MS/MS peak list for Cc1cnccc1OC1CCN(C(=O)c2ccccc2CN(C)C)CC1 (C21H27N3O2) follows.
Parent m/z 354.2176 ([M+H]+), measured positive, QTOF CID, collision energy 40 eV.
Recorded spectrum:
[91.055 : 6% = C7H7+; 110.061 : 3% = C6H8NO+; 119.050 : 32% = C8H7O+; 146.060 : 4% = C9H8NO+; 162.092 : 100% = C10H12NO+; 200.107 : 5% = C13H14NO+; 309.160 : 11% = C19H21N2O2+]
Collision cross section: 192.4
